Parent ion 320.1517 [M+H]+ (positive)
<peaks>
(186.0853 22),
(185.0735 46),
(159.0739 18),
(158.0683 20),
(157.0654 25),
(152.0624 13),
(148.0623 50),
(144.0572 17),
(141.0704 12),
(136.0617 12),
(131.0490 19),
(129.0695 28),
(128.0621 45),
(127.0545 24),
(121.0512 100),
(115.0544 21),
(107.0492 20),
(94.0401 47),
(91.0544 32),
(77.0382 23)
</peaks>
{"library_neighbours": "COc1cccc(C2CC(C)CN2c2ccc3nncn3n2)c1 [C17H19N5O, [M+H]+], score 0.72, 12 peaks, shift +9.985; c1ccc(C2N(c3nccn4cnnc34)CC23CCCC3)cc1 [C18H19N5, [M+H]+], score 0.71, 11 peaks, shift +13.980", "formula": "C18H17N5O", "groups": "benzene ring; piperidine", "smiles": "C1=CC2(CCCN(c3nccn4cnnc34)C2)Oc2ccccc21", "name": "1'-{[1,2,4]triazolo[4,3-a]pyrazin-8-yl}spiro[chromene-2,3'-piperidine]", "instrument": "Bruker timsTOF Pro 2", "collision_energy": "60 eV", "ccs": "169.8"}
